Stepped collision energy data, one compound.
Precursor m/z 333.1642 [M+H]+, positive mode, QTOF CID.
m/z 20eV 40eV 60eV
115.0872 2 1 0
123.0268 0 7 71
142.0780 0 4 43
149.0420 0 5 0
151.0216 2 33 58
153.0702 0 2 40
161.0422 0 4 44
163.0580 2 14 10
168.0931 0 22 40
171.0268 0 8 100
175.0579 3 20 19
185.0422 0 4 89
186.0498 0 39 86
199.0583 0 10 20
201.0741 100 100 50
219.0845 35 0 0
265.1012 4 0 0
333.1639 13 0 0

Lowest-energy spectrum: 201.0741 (C13H13S+) on top. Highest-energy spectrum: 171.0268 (C11H7S+) on top.
FORMULA	C18H24N2O2S
SMILES	Cc1ccc(SC2CCCC2)c(C(=O)N2CCC(C(N)=O)C2)c1
NAME	1-[2-(cyclopentylsulfanyl)-5-methylbenzoyl]pyrrolidine-3-carboxamide
